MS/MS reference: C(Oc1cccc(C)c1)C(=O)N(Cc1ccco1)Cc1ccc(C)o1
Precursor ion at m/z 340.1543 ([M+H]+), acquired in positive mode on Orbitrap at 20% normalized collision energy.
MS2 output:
# high [> 30 %]
95.0491
# mid [5–30 %]
81.0334, 178.0863, 190.0863, 246.1126
# low [≤ 5 %]
162.0915
